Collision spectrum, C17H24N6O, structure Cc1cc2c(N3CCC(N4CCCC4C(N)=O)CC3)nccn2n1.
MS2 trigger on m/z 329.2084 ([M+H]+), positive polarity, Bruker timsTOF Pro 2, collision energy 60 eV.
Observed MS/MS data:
ms2 <- data.frame(m_z = c(187.099, 173.084, 170.072, 161.083, 146.070, 144.056, 134.072, 133.064, 132.056, 120.056, 119.061, 117.045, 110.097, 107.061, 105.046, 93.045),
  i = c(14, 5, 4, 100, 7, 7, 13, 18, 19, 43, 3, 3, 7, 6, 4, 9),
  annotation = c("C10H11N4+", "C9H9N4+", "C10H8N3+", "C8H9N4+", "C8H8N3+", "C8H6N3+", "C7H8N3+", "C9H9O+", "C7H6N3+", "C6H6N3+", "C7H7N2+", "C7H5N2+", "C7H12N+", "C6H7N2+", "C6H5N2+", "C5H5N2+"))
CCS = 171.7
